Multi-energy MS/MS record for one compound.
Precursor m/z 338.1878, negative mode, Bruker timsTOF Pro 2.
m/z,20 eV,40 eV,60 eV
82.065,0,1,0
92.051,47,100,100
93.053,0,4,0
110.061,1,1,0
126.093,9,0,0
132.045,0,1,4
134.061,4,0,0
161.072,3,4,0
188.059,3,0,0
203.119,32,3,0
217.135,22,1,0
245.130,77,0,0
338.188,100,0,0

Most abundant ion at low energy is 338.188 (C20H24N3O2-); at high energy it is 92.051 (C6H6N-).
Adduct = [M-H]-
Fragments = 245.130 C14H17N2O2-; 217.135 C13H17N2O-; 203.119 C12H15N2O-; 92.051 C6H6N-
Formula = C20H25N3O2
Smiles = N(CC(=O)Nc1ccccc1)(CC(=O)Nc1ccccc1)CC(C)C
